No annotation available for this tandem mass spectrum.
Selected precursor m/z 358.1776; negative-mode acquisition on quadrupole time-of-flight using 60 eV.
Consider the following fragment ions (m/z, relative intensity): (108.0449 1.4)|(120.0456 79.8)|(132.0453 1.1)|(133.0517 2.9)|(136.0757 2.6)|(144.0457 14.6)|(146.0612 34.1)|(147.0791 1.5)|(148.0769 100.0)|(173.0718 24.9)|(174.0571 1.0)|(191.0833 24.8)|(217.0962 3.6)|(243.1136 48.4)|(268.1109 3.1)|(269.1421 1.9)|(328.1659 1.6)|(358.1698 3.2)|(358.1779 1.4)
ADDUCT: [M-H]-
NEUTRAL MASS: 359.1845
FRAGMENTS: 243.1136 C14H15N2O2-; 173.0718 C10H9N2O-; 148.0769 C9H10NO-; 146.0612 C9H8NO-; 120.0456 C7H6NO-
FORMULA: C19H25N3O4
SMILES: O=C1CCC(NC(=O)c2cc3c([nH]c2=O)CCCC3)C(C2CCCO2)N1
NAME: 2-oxo-N-[6-oxo-2-(oxolan-2-yl)piperidin-3-yl]-1,2,5,6,7,8-hexahydroquinoline-3-carboxamide
